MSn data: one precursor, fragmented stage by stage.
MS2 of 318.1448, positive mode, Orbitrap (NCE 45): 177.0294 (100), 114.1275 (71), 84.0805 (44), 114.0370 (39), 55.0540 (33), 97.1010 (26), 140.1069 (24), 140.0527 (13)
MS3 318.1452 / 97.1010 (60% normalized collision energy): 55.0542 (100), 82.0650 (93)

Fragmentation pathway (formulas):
C14H22F2N3OS+, minus C7H9F2N3OS gives C7H13+
adduct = [M+H]+
formula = C14H21F2N3OS
smiles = CC1CCCN(C(=O)Cc2csc(NCC(F)F)n2)C1C
